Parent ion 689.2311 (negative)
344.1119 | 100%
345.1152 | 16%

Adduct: [2M-H]-
Neutral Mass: 345.1188
Formula: C16H18F3NO4
Instrument: Bruker timsTOF Pro 2
Collision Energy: 20 eV
Ccs: 256.2
